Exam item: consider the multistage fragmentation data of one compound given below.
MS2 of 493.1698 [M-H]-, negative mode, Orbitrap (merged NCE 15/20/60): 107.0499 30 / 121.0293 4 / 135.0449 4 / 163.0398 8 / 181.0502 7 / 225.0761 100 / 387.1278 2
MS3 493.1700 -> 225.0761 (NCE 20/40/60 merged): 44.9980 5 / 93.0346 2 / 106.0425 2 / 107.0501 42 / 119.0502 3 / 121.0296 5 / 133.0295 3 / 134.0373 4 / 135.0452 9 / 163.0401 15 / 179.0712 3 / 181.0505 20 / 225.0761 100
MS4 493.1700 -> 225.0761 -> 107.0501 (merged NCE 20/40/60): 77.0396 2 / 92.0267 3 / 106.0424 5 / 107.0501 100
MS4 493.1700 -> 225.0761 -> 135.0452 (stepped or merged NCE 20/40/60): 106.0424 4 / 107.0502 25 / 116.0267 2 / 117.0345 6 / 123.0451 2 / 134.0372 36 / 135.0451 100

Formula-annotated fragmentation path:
C24H29O11- -(C13H16O6)-> C11H13O5- -(C4H6O4)-> C7H7O-
C24H29O11- -(C13H16O6)-> C11H13O5- -(C3H6O3)-> C8H7O2-
- Molecular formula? C24H30O11
- Classification: Carbohydrates and carbohydrate conjugates
- Putative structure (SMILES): CC(O)C(O)(Cc1ccc(O)cc1)C(=O)OCc1ccc(OC2OC(CO)C(O)C(O)C2O)cc1
- Name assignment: challenge-204
